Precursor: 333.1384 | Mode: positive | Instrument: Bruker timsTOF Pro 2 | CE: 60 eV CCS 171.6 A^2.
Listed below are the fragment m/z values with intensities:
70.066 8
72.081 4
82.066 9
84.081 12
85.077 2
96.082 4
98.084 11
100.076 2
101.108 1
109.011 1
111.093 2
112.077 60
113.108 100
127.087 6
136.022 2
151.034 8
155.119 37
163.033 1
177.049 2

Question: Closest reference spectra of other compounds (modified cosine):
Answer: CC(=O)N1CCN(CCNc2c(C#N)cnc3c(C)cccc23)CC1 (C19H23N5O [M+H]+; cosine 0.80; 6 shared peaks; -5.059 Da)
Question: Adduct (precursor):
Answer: [M+H]+
Question: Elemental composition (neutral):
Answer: C16H20N4O2S
Question: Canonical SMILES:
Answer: CC(C(=O)Nc1nc2ccccc2s1)N1CCC(=O)N(C)CC1
